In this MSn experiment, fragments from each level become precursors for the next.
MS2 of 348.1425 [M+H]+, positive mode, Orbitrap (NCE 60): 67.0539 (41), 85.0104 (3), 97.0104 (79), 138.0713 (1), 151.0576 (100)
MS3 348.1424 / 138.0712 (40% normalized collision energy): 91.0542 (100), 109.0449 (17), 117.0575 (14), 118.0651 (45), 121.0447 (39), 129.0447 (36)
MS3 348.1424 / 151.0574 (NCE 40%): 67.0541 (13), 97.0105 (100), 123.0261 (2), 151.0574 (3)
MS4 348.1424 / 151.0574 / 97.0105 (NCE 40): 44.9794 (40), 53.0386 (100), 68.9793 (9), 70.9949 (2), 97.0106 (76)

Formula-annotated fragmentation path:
C19H23FNO2S+, minus C11H14O2S gives C8H9FN+
C19H23FNO2S+, minus C10H12FNO2 gives C9H11S+, minus C4H6 gives C5H5S+
Question: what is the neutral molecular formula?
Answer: C19H22FNO2S
Question: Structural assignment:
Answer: COC(CNC(=O)C1(c2cccs2)CCCC1)c1cccc(F)c1
